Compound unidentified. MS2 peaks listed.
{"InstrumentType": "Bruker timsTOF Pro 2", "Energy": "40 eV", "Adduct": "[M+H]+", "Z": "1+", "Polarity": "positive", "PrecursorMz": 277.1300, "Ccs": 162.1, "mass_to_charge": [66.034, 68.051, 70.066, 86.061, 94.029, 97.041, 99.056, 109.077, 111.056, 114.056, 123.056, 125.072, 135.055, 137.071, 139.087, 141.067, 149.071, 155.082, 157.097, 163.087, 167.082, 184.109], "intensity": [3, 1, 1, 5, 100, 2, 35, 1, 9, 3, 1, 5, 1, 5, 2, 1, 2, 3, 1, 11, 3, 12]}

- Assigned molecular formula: C13H16N4O3
- Ring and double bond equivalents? 8
- Functional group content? amide; pyrazole
- Annotation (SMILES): Cn1cc(OC2COCC2NC(=O)c2ccc[nH]2)cn1
